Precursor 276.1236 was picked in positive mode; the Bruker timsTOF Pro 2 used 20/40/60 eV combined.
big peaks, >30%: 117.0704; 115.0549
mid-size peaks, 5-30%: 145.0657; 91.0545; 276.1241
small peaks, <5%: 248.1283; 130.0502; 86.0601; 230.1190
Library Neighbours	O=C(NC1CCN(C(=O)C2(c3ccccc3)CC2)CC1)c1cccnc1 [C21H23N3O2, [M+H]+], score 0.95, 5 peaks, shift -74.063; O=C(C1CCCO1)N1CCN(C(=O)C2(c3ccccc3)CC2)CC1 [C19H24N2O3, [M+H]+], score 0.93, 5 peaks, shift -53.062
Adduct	[M+H]+
Neutral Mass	275.1158
Formula	C15H17NO4
Fragments	248.1283 C14H18NO3+; 145.0657 C10H9O+; 117.0704 C9H9+; 115.0549 C9H7+; 91.0545 C7H7+
Neutral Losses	CO (carbon monoxide) to 248.1283
Rdbe	8
Smiles	O=C(N1CCOC(C(=O)O)C1)C1(c2ccccc2)CC1
